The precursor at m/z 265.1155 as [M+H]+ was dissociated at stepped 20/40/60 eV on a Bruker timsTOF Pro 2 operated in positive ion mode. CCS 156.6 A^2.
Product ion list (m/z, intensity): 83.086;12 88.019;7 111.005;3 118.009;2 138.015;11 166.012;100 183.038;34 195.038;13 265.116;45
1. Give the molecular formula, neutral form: C14H14F2N2O
2. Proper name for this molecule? 4-(2,2-dimethylpyrrolidine-1-carbonyl)-3,5-difluorobenzonitrile
3. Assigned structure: CC1(C)CCCN1C(=O)c1c(F)cc(C#N)cc1F
